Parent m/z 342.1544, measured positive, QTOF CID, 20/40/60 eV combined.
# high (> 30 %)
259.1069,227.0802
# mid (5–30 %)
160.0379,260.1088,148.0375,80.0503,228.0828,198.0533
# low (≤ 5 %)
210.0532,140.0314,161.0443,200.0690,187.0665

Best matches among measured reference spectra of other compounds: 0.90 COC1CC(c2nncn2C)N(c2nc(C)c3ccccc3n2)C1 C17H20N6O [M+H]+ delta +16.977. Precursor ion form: [M+H]+. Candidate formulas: C11H20N9O2P (-1.9 ppm), C15H18F3N5O (+2.3 ppm), C14H29Cl2N3S (+3.5 ppm); 42 CHNOPSFCl formulas within 10 ppm. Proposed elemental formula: C15H18F3N5O. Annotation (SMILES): COC1CC(c2nncn2C)N(Cc2ccc(C(F)(F)F)cn2)C1.
